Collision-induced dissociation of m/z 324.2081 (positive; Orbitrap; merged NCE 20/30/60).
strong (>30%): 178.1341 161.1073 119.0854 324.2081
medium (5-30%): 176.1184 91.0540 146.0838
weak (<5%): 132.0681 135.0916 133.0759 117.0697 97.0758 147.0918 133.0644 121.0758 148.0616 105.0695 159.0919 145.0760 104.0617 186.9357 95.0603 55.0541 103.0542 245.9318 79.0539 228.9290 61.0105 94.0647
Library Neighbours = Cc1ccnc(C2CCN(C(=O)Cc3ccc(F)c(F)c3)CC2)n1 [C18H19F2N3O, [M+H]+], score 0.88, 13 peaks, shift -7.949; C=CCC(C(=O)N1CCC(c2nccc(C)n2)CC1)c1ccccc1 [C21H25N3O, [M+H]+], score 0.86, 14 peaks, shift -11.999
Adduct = [M+H]+
Neutral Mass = 323.1998
Candidate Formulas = C17H26FN3O2 (-0.3 ppm), C18H30NO2P (-1.8 ppm), C12H27ClFN7 (+2.4 ppm), C20H25N3O (+3.3 ppm), C10H23F2N9O (+4.5 ppm); 8 CHNOPSFCl formulas within 5 ppm
Formula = C20H25N3O
Precursor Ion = C20H26N3O+
Fragments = 178.1341 C10H16N3+, 176.1184 C10H14N3+, 161.1073 C10H13N2+, 146.0838 C9H10N2+, 135.0916 C8H11N2+, 132.0681 C8H8N2+, 119.0854 C9H11+, 91.0540 C7H7+
Diagnostic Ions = 91.0540 = benzyl/tropylium
Smiles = c1cc(C)nc(C2CCN(C(=O)Cc3ccc(CC)cc3)CC2)n1
